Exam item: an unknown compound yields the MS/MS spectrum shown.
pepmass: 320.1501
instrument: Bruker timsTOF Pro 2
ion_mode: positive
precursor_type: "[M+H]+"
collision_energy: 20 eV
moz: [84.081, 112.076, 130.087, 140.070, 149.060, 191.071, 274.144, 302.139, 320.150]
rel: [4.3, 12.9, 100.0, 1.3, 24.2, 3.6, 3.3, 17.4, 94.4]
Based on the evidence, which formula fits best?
C17H21NO5
Resolved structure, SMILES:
O=C(O)C1CCCN(C(=O)CCc2ccc3c(c2)OCCO3)C1
